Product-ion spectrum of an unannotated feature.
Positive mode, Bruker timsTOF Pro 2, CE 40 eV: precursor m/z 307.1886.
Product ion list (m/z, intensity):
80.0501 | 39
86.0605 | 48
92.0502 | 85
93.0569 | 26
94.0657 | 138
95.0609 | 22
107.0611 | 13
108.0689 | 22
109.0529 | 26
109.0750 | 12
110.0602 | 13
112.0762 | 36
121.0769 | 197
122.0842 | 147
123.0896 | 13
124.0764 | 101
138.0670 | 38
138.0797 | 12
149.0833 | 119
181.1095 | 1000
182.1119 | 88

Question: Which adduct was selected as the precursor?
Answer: [M+H]+
Question: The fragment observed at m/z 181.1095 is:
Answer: C8H13N4O+
Question: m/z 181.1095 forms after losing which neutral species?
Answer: C6H10N2O
Question: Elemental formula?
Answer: C14H22N6O2
Question: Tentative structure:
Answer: COC1CN(Cc2nc(C(C)(C)C)no2)CC1c1c[nH]nn1
